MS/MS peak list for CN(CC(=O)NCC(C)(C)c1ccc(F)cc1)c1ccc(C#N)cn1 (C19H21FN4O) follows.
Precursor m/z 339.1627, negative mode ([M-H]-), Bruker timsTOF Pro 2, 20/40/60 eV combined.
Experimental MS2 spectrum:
{103.0308, 39}, {131.0493, 14}, {132.0569, 13}, {146.0726, 70}, {157.0282, 6}, {172.0516, 9}, {339.1630, 100}
CCS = 182.0
